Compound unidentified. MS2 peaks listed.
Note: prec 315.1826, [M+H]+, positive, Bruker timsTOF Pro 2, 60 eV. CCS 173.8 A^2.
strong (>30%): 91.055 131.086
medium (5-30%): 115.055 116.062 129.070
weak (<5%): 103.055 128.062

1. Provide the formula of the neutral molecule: C17H22N4O2
2. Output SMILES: Cc1noc(CCNC(=O)N(C)C2CCc3ccccc3C2)n1
